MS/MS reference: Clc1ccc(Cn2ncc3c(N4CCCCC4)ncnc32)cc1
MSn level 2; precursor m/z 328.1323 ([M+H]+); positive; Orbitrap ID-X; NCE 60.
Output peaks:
69.0697  0.021; 125.0151  1.000; 260.0700  0.021; 272.0702  0.059; 292.1563  0.070; 293.1641  0.021; 326.1169  0.025; 328.1326  0.165
